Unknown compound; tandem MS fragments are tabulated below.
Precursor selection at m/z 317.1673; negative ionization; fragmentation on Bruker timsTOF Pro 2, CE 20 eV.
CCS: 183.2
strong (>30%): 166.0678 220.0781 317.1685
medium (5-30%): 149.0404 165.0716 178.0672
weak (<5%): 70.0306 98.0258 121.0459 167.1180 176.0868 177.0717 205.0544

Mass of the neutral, [M-H]- basis: 317.1673 + 1.0073 = 318.1746 Da
Candidate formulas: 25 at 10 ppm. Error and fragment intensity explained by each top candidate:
C18H23FN2O2 +0.7 ppm, 100%
C21H22N2O +4.3 ppm, 98%
C11H20F2N8O +5.5 ppm, 98%
Second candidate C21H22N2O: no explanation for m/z 121.0459. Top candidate C18H23FN2O2: C8H6F-.
C18H23FN2O2 accounts for the largest share of fragment intensity and is selected (+0.7 ppm, RDBE 8).
Going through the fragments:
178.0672 C10H9FNO-, loss of C8H13NO
166.0678 C9H9FNO-, loss of C9H13NO
165.0716 C10H10FO-, loss of C8H12N2O
149.0404 C9H6FO-, loss of C9H16N2O
Identification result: 3-(4-fluorophenyl)-N-{[3-(pentan-3-yl)-1,2-oxazol-5-yl]methyl}propanamide (C18H23FN2O2) with SMILES CCC(CC)c1cc(CNC(=O)CCc2ccc(F)cc2)on1.
